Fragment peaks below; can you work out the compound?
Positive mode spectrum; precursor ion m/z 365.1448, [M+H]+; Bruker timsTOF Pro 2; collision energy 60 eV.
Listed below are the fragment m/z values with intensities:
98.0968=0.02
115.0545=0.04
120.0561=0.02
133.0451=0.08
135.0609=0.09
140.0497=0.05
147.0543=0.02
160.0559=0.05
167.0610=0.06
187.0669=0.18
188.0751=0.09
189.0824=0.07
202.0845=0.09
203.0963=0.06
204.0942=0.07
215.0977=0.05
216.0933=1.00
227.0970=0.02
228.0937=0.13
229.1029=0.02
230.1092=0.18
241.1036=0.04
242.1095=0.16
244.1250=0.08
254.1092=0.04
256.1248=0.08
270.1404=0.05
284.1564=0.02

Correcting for [M+H]+, the parent compound comes out at 365.1448 - 1.0073 = 364.1375 Da.
formula_candidates=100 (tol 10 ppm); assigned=C17H21FN4O2S; error=+1.6 ppm; rdbe=9
Product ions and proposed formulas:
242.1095 C14H13FN3+, loss of C3H9NO2S
230.1092 C13H13FN3+, loss of C4H9NO2S
228.0937 C13H11FN3+, loss of C4H11NO2S
216.0933 C12H11FN3+, loss of C5H11NO2S
187.0669 C11H8FN2+, loss of C6H14N2O2S
Likely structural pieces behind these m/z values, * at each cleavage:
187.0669 *c1ncc(C)c(-c2ccccc2F)n1
The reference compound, Cc1cnc(N2CCC(CS(N)(=O)=O)CC2)nc1-c1ccccc1F, has the formula C17H21FN4O2S.
